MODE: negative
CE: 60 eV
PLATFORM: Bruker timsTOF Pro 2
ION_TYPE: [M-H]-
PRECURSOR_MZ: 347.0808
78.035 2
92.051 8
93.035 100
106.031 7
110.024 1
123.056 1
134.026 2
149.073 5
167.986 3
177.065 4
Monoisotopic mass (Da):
348.0877
Interpreted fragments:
177.065 C9H9N2O2-, 149.073 C8H9N2O-, 106.031 C6H4NO-, 93.035 C6H5O-, 92.051 C6H6N-
Assign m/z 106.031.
C6H4NO-
State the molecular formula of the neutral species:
C17H17ClN2O4
Which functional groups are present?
amide, phenol, benzene ring, aryl chloride
Translate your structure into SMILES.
O=C(Nc1ccc(O)c(Cl)c1)C(C)NC(=O)COc1ccccc1
State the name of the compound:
N-(3-chloro-4-hydroxyphenyl)-2-(2-phenoxyacetamido)propanamide
